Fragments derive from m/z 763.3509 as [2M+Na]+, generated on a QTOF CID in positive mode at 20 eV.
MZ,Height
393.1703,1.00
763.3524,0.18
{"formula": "C20H23FN4O2", "fragments": "393.1703 C20H23FN4NaO2+"}
